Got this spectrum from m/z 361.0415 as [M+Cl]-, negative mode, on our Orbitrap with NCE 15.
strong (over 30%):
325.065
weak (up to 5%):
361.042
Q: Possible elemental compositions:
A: C9H15F5N2O3S (-0.8 ppm), C17H14N2O3S (-1.3 ppm), C10H14N8OS2 (-3.4 ppm), C10H11FN8O2S (+3.5 ppm); 45 CHNOPSFCl formulas within 5 ppm
Q: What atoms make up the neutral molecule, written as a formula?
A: C17H14N2O3S
Q: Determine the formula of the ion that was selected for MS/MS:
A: C17H14ClN2O3S-
Q: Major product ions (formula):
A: 325.065 C17H13N2O3S-
Q: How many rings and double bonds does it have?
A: 12
Q: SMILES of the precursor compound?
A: O=C(NCc1ccco1)c1cccc(NC(=O)c2cccs2)c1
